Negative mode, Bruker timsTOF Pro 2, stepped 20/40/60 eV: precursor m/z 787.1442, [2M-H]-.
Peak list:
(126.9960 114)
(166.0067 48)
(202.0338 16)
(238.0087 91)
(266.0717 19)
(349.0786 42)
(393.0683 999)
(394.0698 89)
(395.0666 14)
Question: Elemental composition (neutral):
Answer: C18H19ClN2O4S
Question: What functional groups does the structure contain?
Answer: carboxylic acid; amide; benzene ring; pyrrolidine; thiazole; aryl chloride
Question: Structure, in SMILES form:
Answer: Cc1nc(COc2ccc(Cl)cc2)sc1C(=O)N1CCC(C)(C(=O)O)C1
